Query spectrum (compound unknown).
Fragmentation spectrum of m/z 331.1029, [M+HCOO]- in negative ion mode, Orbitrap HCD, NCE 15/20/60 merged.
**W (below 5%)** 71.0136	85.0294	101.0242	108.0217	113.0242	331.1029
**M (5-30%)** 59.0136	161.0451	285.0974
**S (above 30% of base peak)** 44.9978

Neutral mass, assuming [M+HCOO]-: 331.1029 - 44.9982 = 286.1047 Da.
Mass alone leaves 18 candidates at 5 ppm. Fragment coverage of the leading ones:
C13H18O7 -1.9 ppm, 100%
C9H14F4N4O2 -2.1 ppm, 100%
C8H15N8O2P -3.0 ppm, 100%
Coverage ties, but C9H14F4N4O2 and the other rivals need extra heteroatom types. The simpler C13H18O7 is right (-1.9 ppm; RDBE 5).
Observed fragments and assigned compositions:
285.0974 C13H17O7-, loss of formic acid from the adduct (CH2O2)
161.0451 C6H9O5-, loss of C8H10O4
113.0242 C5H5O3-, loss of C9H14O6; hexuronic-acid or hexose ring fragment
59.0136 C2H3O2-, loss of C12H16O7; acetate or sugar cross-ring ion
44.9978 CHO2-, loss of C13H18O7
Annotation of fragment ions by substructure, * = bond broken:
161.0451 *C1OC(CO)C(O)C(O)C1O
Final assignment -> Methylarbutin, C13H18O7, COc1ccc(OC2OC(CO)C(O)C(O)C2O)cc1
NPClassifier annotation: Shikimates and Phenylpropanoids > Phenylpropanoids (C6-C3) > Cinnamic acids and derivatives
